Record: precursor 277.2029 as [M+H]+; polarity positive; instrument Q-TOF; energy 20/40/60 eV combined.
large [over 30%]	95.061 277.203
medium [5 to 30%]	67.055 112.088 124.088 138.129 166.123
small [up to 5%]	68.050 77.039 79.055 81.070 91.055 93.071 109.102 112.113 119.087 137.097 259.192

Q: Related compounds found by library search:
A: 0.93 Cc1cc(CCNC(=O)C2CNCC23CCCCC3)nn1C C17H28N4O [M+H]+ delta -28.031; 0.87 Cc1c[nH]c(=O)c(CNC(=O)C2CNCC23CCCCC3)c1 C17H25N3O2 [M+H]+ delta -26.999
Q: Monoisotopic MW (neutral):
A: 276.1950
Q: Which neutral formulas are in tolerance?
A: C15H24N4O (+2.2 ppm), C13H29N2O2P (-3.8 ppm), C14H28O5 (+7.1 ppm), C12H28N4OS (-10.0 ppm); 8 CHNOPSFCl formulas within 10 ppm
Q: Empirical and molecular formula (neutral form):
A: C15H24N4O
Q: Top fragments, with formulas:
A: 259.192 C15H23N4+, 166.123 C10H16NO+, 138.129 C9H16N+, 124.088 C6H10N3+, 112.088 C5H10N3+, 109.102 C8H13+, 95.061 C5H7N2+, 67.055 C5H7+
Q: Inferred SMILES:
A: Cn1cnc(CNC(=O)C2CNCC23CCCCC3)c1
Q: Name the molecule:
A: N-[(1-methyl-1H-imidazol-4-yl)methyl]-2-azaspiro[4.5]decane-4-carboxamide
